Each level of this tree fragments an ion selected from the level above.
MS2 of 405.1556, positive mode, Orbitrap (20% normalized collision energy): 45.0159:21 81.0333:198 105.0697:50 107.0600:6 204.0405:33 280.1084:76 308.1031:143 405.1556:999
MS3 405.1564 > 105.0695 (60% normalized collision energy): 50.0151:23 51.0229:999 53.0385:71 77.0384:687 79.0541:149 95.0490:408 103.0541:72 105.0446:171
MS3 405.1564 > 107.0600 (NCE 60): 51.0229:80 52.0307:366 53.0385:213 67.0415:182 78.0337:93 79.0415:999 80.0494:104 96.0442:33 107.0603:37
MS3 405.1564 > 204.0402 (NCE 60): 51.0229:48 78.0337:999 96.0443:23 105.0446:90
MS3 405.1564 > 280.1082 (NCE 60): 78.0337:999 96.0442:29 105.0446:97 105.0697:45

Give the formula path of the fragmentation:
C22H21N4O4+ -(C14H12N4O4)-> C8H9+
C22H21N4O4+ -(C13H15NO)-> C9H6N3O3+
C22H21N4O4+ -(C6H7NO2)-> C16H14N3O2+
1. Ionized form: [M+H]+
2. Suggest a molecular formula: C22H20N4O4
3. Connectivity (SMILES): O=C(Cn1c(=O)n(CCc2ccccc2)c(=O)c2ncccc21)NCc1ccco1
